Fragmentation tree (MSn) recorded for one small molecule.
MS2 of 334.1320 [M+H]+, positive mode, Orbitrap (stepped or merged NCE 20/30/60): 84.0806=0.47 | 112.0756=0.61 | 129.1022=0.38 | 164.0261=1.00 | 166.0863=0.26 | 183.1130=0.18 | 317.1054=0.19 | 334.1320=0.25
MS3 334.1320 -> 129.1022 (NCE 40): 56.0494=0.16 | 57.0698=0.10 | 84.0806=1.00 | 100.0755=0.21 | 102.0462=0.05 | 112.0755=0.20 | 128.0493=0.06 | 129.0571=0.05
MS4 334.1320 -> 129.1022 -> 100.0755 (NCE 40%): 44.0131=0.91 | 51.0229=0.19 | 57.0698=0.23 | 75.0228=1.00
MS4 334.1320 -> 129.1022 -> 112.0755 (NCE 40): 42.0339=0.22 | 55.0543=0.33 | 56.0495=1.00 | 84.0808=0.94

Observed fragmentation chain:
C17H21ClN3O2+ -(C11H8ClNO)-> C6H13N2O+ -(CH3N)-> C5H10NO+
C17H21ClN3O2+ -(C11H8ClNO)-> C6H13N2O+ -(H3N)-> C6H10NO+
Formula	C17H20ClN3O2
Smiles	NC(=O)C1CCCN(C(=O)CCn2ccc3cc(Cl)ccc32)C1
